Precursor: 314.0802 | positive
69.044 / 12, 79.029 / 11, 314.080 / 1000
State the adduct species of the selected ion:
[M+H]+
What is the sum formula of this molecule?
C15H12ClN5O
Identify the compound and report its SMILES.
Cc1c(Cl)cccc1NC(=O)c1ccc(-n2ccnc2)nn1
Instrument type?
Orbitrap ID-X
Energy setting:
20% (normalized)
